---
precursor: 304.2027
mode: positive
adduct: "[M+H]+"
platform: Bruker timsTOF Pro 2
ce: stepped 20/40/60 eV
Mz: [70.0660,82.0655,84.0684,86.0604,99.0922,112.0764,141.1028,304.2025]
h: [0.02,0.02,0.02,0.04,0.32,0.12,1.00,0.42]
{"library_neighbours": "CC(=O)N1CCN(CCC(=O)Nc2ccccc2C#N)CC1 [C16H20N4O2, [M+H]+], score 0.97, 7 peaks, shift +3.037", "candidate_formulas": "C10H25N9S (+0.2 ppm), C17H25N3O2 (+2.5 ppm), C12H25F4N3O (+6.8 ppm), C10H22FN9O (+7.5 ppm), C12H23F2N7 (-9.5 ppm); 10 CHNOPSFCl formulas within 10 ppm", "formula": "C17H25N3O2", "fragments": "141.1028 C7H13N2O+, 112.0764 C6H10NO+, 99.0922 C5H11N2+, 86.0604 C4H8NO+", "name": "3-(4-acetylpiperazin-1-yl)-N-(2,3-dimethylphenyl)propanamide", "smiles": "CC(=O)N1CCN(CCC(=O)Nc2cccc(C)c2C)CC1"}
